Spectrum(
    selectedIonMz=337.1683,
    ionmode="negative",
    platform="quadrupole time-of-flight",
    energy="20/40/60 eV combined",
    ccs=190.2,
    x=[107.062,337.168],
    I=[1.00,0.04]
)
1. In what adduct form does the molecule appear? [M-H]-
2. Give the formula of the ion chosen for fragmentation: C19H21N4O2-
3. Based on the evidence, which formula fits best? C19H22N4O2
4. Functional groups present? lactam, urea, benzene ring, pyridine
5. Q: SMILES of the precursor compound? Cc1cc(NC(=O)NCc2ccc(CN3CCCC3=O)cc2)ccn1
6. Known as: 3-(2-methylpyridin-4-yl)-1-({4-[(2-oxopyrrolidin-1-yl)methyl]phenyl}methyl)urea
